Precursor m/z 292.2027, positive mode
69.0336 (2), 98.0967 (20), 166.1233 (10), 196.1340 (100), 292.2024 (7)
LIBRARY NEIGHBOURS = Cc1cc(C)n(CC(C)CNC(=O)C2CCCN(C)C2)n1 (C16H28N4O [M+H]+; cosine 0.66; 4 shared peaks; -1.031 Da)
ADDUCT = [M+H]+
CANDIDATE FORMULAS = C16H25N3O2 (+2.6 ppm), C11H26ClN7 (+5.5 ppm), C9H22FN9O (+7.9 ppm), C11H23F2N7 (-9.9 ppm); 9 CHNOPSFCl formulas within 10 ppm
FORMULA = C16H25N3O2
FRAGMENTS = 196.1340 C11H18NO2+, 166.1233 C10H16NO+, 98.0967 C6H12N+
SMILES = O=C(C1CCOC1)N1CCCCC1Cn1nc(C)cc1C
INSTRUMENT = Bruker timsTOF Pro 2
COLLISION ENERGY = stepped 20/40/60 eV
CCS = 167.5
